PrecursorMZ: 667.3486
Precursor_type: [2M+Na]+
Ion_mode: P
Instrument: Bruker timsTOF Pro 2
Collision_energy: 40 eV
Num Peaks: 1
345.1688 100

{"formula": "C19H22N4O", "fragments": "345.1688 C19H22N4NaO+", "rdbe": "11"}
